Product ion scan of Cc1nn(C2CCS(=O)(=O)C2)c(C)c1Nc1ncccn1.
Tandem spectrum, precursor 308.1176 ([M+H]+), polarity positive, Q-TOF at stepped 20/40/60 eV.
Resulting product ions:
strong (>30%): 308.119 [C13H18N5O2S+]
medium (5-30%): 190.109 [C9H12N5+] 173.083 [C9H9N4+] 119.017 [C4H7O2S+] 96.057 [C4H6N3+] 95.061 [C5H7N2+]
weak (<5%): 216.125 [C11H14N5+] 189.102 149.083 146.072
CCS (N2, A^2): 164.3
